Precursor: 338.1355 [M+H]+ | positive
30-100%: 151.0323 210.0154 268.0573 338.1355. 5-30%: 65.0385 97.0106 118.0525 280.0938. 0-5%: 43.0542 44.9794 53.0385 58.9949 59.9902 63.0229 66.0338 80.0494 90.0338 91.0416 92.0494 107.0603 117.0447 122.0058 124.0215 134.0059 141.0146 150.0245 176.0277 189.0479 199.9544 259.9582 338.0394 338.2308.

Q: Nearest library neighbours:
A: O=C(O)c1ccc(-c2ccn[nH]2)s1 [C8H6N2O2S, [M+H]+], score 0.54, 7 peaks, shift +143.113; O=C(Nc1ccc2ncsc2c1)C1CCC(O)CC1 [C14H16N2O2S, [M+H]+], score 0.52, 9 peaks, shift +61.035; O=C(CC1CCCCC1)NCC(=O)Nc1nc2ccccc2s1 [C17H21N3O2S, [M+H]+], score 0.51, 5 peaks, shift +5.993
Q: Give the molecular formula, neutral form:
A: C16H23N3OS2
Q: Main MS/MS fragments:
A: 280.0938 C13H18N3S2+, 268.0573 C11H14N3OS2+, 210.0154 C8H8N3S2+, 65.0385 C5H5+
Q: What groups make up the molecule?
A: thioether, thiophene, pyrimidine
Q: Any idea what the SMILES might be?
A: C1OC(C)(C)Cc2c1sc1nc(SCCC(C)C)nc(N)c21
Q: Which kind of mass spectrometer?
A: Orbitrap ID-X, MSn scans merged into one pseudo-MS2
Q: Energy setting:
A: merged NCE 20/40/45/60
